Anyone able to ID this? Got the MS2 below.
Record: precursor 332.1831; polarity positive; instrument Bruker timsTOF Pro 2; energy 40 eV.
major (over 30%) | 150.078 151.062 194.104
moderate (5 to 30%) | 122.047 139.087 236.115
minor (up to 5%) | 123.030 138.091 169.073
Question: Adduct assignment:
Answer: [M+H]+
Question: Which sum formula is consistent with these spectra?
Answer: C15H21N7O2
Question: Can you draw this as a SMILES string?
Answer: O=C(c1nc2n(n1)CCCN2)N1CCOCC1c1c(C)n[nH]c1C
